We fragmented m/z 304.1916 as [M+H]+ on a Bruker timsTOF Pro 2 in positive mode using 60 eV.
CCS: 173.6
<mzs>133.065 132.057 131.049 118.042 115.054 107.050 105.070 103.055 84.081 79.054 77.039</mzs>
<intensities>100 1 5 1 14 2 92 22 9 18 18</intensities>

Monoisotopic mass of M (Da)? 303.1834. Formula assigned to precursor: C18H26NO3+. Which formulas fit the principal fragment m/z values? 133.065 C9H9O+, 131.049 C9H7O+, 115.054 C9H7+, 105.070 C8H9+, 103.055 C8H7+, 84.081 C5H10N+, 79.054 C6H7+, 77.039 C6H5+. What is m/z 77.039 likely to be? C6H5+. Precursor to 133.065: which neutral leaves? C9H17NO2. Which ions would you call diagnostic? 84.081 = tetrahydropyridinium (piperidine type); 77.039 = phenyl. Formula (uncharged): C18H25NO3. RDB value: 7. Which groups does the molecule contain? amide, phenol, benzene ring, piperidine. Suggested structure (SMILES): CC(C)OC1CCN(C(=O)C2CCc3cccc(O)c32)CC1.
